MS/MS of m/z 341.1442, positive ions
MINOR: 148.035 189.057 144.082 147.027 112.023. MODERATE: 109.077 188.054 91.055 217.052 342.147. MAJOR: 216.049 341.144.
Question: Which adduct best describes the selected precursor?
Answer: [M+H]+
Question: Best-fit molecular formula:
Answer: C18H20N4OS
Question: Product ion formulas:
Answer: 216.049 C12H10NOS+, 188.054 C11H10NS+, 109.077 C6H9N2+
Question: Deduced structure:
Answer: c1ccc(Cc2nc(C)c(C(=O)NCCc3ccnn3C)s2)cc1
Question: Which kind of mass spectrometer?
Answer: Bruker timsTOF Pro 2
Question: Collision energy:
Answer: 20/40/60 eV combined
Question: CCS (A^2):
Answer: 185.3
